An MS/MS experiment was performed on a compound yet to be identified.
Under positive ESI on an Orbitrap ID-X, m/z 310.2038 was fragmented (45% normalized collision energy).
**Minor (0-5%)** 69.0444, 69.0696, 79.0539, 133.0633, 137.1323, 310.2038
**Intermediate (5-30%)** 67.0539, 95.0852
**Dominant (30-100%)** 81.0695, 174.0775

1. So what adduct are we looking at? [M+H]+
2. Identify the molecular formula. C18H23N5
3. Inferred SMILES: c1(-c2ccnc(NC3CCC4CCCCC4C3)n2)cnccn1
4. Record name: N-(decahydronaphthalen-2-yl)-4-(pyrazin-2-yl)pyrimidin-2-amine
